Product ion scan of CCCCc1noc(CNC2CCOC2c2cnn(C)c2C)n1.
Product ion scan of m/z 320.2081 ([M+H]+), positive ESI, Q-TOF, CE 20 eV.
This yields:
137.0716 16
162.1039 12
163.1114 20
164.1189 44
165.1030 47
174.1037 23
176.1190 53
194.1297 29
224.1401 21
290.1983 100
302.1984 93
320.2090 36
